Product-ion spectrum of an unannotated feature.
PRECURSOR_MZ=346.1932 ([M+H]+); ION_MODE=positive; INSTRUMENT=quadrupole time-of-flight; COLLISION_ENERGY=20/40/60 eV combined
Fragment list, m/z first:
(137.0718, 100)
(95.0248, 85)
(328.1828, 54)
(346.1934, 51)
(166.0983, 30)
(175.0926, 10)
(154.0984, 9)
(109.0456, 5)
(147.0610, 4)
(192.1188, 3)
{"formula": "C19H24FN3O2", "smiles": "CC(C)n1ccc(C(=O)N2CCC(O)(Cc3cccc(F)c3)CC2)n1"}
